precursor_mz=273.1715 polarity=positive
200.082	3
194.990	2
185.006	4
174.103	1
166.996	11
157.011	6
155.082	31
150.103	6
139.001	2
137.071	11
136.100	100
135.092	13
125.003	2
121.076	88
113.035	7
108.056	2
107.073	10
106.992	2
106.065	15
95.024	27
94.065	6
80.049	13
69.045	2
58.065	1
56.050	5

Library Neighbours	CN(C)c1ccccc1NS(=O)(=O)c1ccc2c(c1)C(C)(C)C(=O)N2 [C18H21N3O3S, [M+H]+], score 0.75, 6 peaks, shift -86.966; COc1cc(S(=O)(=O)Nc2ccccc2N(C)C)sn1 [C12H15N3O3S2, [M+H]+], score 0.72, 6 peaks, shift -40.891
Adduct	[M+H]+
Candidate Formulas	C7H22ClFN8 (+0.8 ppm), C15H20N4O (+1.9 ppm), C13H25N2O2P (-4.2 ppm); 6 CHNOPSFCl formulas within 5 ppm
Formula	C15H20N4O
Precursor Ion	C15H21N4O+
Fragments	136.100 C8H12N2+; 121.076 C7H9N2+; 95.024 C4H3N2O+
Smiles	CC(c1ccncc1)N(C)C(=O)c1ccn(C(C)C)n1
Instrument	Orbitrap ID-X
Collision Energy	45% (normalized)
